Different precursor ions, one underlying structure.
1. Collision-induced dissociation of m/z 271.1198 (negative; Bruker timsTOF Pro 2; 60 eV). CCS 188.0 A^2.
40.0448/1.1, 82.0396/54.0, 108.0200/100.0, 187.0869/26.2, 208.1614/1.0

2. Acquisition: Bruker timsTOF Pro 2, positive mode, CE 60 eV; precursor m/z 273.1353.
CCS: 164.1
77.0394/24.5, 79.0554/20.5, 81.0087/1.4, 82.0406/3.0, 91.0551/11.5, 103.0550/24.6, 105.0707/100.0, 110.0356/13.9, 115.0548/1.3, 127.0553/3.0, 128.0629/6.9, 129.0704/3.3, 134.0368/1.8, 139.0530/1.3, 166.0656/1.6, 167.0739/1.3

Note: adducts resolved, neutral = 272.1271 from 271.1198 as [M-H]-; 272.1280 from 273.1353 as [M+H]+.
{"formula": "C14H16N4O2", "fragments": "from the [M-H]- precursor, 108.0200 C4H2N3O-, 82.0396 C3H4N3-", "smiles": "CC(CC(=O)Nc1cc(C(N)=O)n[nH]1)c1ccccc1", "name": "5-(3-phenylbutanamido)-1H-pyrazole-3-carboxamide"}
